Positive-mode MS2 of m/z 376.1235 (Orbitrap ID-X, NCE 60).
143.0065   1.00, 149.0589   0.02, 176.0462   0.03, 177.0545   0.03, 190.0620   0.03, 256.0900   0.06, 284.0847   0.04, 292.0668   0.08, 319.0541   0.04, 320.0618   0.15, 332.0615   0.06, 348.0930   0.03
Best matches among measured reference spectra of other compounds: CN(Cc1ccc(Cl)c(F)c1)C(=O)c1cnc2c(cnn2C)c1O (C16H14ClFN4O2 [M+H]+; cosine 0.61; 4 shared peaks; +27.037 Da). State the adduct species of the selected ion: [M+H]+. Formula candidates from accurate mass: C16H25NO5S2 (-3.2 ppm), C19H19ClFN3O2 (+3.3 ppm), C11H24Cl2FN7S (-3.4 ppm), C18H19FN3O3P (+3.8 ppm), C15H25Cl2F2NO3 (-4.6 ppm); 51 CHNOPSFCl formulas within 5 ppm. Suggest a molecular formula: C19H19ClFN3O2. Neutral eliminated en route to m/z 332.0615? C3H8. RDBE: 11. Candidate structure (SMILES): CCOc1cc2ncnc(NCc3c(F)cccc3Cl)c2cc1OCC. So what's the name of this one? N-(2-chloro-6-fluorobenzyl)-6,7-diethoxyquinazolin-4-amine.
